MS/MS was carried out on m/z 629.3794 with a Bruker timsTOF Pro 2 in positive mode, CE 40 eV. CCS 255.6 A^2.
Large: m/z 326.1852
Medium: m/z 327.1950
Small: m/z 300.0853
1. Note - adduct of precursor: [2M+Na]+
2. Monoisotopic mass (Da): 303.1947
3. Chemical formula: C17H25N3O2
